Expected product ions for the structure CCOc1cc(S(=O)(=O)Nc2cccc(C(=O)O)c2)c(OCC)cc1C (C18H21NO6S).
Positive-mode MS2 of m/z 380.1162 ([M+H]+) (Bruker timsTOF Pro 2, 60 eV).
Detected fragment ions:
tall, over 30% at m/z 123.044 [C7H7O2+],124.053.
medium, 5 to 30% at m/z 92.050 [C6H6N+],120.044 [C7H6NO+],130.066,151.075 [C9H11O2+],276.117.
Collision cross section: 197.4
